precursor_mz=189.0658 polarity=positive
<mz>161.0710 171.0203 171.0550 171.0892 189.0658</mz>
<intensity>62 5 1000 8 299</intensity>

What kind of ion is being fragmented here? [M+H]+. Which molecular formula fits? C10H8N2O2. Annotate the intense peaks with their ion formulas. 171.0550 C10H7N2O+, 161.0710 C9H9N2O+. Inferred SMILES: O=C(O)c1ccccc1-c1ncc[nH]1. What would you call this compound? 2-(1H-imidazol-2-yl)benzoic acid. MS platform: Orbitrap ID-X. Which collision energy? 20% (normalized).
